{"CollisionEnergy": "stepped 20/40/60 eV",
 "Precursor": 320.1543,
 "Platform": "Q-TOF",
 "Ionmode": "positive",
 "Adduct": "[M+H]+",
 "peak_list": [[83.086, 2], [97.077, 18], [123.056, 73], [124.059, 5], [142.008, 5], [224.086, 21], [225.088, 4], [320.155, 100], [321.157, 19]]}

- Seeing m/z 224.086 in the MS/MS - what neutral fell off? C5H8N2
- Neutral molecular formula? C15H21N5OS
- Structure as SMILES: Cc1cc(C(=O)Nc2nnc(CC3CCCCC3)s2)n(C)n1
